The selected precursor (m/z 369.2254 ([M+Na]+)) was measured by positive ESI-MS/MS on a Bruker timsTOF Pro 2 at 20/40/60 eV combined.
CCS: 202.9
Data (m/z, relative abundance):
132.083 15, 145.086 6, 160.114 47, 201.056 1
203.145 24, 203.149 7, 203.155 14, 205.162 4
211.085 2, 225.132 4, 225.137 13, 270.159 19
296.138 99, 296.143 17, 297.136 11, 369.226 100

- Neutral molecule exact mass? 346.2369
- Ion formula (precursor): C19H30N4NaO2+
- For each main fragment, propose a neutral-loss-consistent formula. 225.137 C13H18N2Na+; 160.114 C11H14N+; 132.083 C9H10N+
- How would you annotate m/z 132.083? C9H10N+
- Loss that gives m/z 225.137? C6H12N2O2
- What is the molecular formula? C19H30N4O2
- Total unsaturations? 7
- Identify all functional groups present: amide, tertiary amine, aniline nitrogen, urea, benzene ring, piperidine
- Tentative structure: O=C(CN1CCC(Nc2ccc(C)cc2)CC1)NC(=O)NC(C)(C)C
